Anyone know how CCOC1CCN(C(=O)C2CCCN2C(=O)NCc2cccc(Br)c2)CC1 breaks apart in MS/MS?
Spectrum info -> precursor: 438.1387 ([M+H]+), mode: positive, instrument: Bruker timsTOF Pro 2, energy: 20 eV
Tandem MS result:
pic 70.0655 / 4 <C4H8N+>, pic 84.0814 / 2 <C5H10N+>, pic 130.1232 / 42 <C7H16NO+>, pic 227.1764 / 100 <C12H23N2O2+>, pic 253.1559 / 39 <C13H21N2O3+>, pic 281.0293 / 52 <C12H14BrN2O+>, pic 309.0242 / 39 <C13H14BrN2O2+>, pic 438.1405 / 2 <C20H29BrN3O3+>
